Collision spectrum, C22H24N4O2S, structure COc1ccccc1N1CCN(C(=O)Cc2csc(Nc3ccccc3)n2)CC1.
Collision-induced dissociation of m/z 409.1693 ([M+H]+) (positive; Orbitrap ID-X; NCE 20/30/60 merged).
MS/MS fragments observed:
Mass | RelativeIntensity | label
--- | --- | ---
409.1693 | 93 | C22H25N4O2S+
286.1011 | 8 | C15H16N3OS+
260.0852 | 8 | C13H14N3OS+
217.0431 | 100 | C11H9N2OS+
193.1335 | 75 | C11H17N2O+
189.0482 | 87 | C10H9N2S+
150.0914 | 31 | C9H12NO+
118.0651 | 7 | C8H8N+
